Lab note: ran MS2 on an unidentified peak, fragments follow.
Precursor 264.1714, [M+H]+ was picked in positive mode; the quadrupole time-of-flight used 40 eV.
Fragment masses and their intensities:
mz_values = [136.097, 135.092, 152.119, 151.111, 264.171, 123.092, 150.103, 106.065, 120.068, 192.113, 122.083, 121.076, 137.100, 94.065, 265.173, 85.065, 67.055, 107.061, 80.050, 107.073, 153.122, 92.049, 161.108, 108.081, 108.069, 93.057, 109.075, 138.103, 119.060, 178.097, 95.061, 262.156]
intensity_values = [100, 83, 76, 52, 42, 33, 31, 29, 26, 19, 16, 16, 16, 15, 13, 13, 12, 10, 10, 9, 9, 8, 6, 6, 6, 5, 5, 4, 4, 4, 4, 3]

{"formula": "C14H21N3O2", "smiles": "CN(C)c1cc(CNC(=O)C2CCOCC2)ccn1"}
